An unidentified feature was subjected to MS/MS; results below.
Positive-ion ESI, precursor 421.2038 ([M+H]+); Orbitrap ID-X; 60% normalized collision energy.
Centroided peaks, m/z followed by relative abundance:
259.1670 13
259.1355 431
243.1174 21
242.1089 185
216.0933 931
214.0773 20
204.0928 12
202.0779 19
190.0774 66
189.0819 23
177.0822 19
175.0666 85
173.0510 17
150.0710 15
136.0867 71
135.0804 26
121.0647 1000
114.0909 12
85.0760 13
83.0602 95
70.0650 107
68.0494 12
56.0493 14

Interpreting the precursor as [M+H]+ gives M = 421.2038 - 1.0073, i.e. 420.1965 Da.
formula_candidates=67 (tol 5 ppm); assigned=C24H25FN4O2; error=+0.9 ppm; rdbe=14
Main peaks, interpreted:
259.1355 C14H16FN4+, loss of C10H10O2
242.1089 C14H13FN3+, loss of C10H13NO2
216.0933 C12H11FN3+, loss of C12H15NO2
121.0647 C8H9O+, loss of C16H17FN4O; methoxybenzyl
70.0650 C4H8N+, loss of C20H18FN3O2
Substructure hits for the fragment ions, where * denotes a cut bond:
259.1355 *N1CCN(c2ccc(-c3ccc(F)cc3)nn2)CC1
242.1089 *CCN(CC*)c1ccc(-c2ccc(F)cc2)nn1
121.0647 *Cc1ccc(OC)cc1
Pretty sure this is COc1ccc(CCC(=O)N2CCN(c3ccc(-c4ccc(F)cc4)nn3)CC2)cc1 - formula checks out as C24H25FN4O2.
